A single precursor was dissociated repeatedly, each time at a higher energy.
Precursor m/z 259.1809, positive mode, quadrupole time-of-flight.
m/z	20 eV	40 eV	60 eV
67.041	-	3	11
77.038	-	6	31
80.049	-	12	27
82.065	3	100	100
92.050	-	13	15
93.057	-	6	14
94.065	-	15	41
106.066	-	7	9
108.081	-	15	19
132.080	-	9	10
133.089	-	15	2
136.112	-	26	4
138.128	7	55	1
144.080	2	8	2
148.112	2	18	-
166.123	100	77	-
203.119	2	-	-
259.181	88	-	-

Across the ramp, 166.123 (C10H16NO+) is the base peak at the low end and 82.065 (C5H8N+) at the high end.
Adduct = [M+H]+
Fragments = 166.123 C10H16NO+; 148.112 C10H14N+; 138.128 C9H16N+; 136.112 C9H14N+; 133.089 C9H11N+; 132.080 C9H10N+; 108.081 C7H10N+; 94.065 C6H8N+
Formula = C16H22N2O
Smiles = C1CC(C(=O)Nc2ccccc2)CCN1CC(=C)C
